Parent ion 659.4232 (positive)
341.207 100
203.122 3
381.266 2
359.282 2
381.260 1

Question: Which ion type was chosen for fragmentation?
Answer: [2M+Na]+
Question: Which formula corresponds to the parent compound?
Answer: C16H26N6O
Question: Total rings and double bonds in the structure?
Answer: 7
Question: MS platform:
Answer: Bruker timsTOF Pro 2
Question: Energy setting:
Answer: stepped 20/40/60 eV
Question: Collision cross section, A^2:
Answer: 256.2
